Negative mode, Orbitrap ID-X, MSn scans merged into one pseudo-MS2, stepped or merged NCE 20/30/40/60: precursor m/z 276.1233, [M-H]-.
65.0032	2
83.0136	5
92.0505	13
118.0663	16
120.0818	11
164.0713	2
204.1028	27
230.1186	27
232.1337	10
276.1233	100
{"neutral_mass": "277.1314", "formula": "C15H19NO4", "fragments": "230.1186 C14H16NO2-; 204.1028 C12H14NO2-; 118.0663 C8H8N-", "neutral_losses": "CH2O2 (formic acid (or H2O + CO)) to 230.1186", "groups": "carboxylic acid, amide, benzene ring", "smiles": "CCOC1CC1C(=O)Nc1ccc(CCC(=O)O)cc1"}
